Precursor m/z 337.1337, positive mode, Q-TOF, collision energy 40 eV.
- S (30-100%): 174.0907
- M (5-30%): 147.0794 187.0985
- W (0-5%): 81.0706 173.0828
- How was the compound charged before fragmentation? [M+H]+
- What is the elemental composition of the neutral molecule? C15H20N4O3S
- Compound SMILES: Cn1cnc(-c2cccc(NS(=O)(=O)CC3CCCCO3)c2)n1
- Common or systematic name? N-[3-(1-methyl-1H-1,2,4-triazol-3-yl)phenyl]-1-(oxan-2-yl)methanesulfonamide
